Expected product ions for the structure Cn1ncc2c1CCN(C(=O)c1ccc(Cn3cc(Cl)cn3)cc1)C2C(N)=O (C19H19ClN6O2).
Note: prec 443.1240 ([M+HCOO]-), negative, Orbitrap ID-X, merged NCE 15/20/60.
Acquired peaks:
m/z (Th);I
41.9981;8
44.9978;100
100.9908;15
354.1122;3
397.1187;32
